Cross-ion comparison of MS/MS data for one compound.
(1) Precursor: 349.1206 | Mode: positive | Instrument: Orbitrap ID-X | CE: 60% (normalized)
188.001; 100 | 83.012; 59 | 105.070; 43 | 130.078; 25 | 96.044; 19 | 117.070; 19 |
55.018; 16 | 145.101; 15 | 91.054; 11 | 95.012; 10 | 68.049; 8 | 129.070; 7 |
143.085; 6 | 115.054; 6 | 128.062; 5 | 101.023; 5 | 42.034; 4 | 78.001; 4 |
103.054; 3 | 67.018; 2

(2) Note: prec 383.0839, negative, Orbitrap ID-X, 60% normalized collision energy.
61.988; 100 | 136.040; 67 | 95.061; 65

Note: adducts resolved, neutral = 348.1133 from 349.1206 as [M+H]+, 348.1145 from 383.0839 as [M+Cl]-.
Question: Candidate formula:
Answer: C17H20N2O4S
Question: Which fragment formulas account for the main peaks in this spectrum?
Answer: from the [M+H]+ precursor, 188.001 C6H6NO4S+; 130.078 C10H10+; 117.070 C9H9+; 105.070 C8H9+; 96.044 C5H6NO+
Question: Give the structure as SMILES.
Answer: c1ccc(C)c(C2CCN(C(=O)c3coc(S(=O)(=O)NC)c3)C2)c1
